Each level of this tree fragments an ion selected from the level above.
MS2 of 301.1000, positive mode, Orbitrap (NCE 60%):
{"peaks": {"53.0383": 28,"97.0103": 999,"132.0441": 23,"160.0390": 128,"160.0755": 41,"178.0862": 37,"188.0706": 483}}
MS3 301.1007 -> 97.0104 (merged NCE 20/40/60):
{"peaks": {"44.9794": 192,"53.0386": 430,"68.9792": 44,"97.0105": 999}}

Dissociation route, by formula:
C16H17N2O2S+ -(C11H12N2O2)-> C5H5S+
Adduct	[M+H]+
Formula	C16H16N2O2S
Name	1-ETHYL-2-OXO-N-[(THIOPHEN-2-YL)METHYL]-2,3-DIHYDRO-1H-INDOLE-5-CARBOXAMIDE
Smiles	CCN1C(=O)Cc2cc(C(=O)NCc3cccs3)ccc21
